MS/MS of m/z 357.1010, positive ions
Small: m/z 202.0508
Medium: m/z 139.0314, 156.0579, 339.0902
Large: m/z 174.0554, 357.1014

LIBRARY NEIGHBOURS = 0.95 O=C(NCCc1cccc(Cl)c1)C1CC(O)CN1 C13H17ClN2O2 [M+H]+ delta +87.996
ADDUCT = [M+H]+
NEUTRAL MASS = 356.0928
FORMULA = C19H17ClN2O3
PRECURSOR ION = C19H18ClN2O3+
GROUPS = amide; imide; benzene ring; aryl chloride
SMILES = Clc1cccc(CCNC(=O)CN2C(=O)c3ccc(C)cc3C2=O)c1
INSTRUMENT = Bruker timsTOF Pro 2
COLLISION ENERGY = 20 eV
CCS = 176.5
